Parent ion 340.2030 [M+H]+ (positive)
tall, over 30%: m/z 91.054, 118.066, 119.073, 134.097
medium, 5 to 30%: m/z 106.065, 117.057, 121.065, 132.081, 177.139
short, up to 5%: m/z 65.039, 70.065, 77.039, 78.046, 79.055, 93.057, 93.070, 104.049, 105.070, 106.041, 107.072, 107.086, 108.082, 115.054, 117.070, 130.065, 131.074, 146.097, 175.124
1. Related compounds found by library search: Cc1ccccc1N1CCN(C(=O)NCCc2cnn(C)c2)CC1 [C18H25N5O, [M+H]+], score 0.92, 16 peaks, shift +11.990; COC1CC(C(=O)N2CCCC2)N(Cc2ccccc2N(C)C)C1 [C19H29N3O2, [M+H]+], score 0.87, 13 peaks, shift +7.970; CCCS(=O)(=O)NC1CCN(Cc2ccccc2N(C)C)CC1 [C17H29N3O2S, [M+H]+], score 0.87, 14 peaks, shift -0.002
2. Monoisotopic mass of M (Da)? 339.1947
3. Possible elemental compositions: C14H31Cl2N5 (+0.2 ppm), C20H25N3O2 (+3.1 ppm), C12H30ClN7S (-4.3 ppm), C15H25F4N3O (+6.9 ppm); 27 CHNOPSFCl formulas within 10 ppm
4. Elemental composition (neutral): C20H25N3O2
5. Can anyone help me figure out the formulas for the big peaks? 177.139 C11H17N2+, 134.097 C9H12N+, 132.081 C9H10N+, 121.065 C8H9O+, 119.073 C8H9N+, 118.066 C8H8N+, 117.057 C8H7N+, 91.054 C7H7+
6. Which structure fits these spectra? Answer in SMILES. COc1cccc(CNC(=O)N2CCN(c3ccccc3C)CC2)c1
7. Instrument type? Bruker timsTOF Pro 2
8. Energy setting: 60 eV
9. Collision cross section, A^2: 178.3
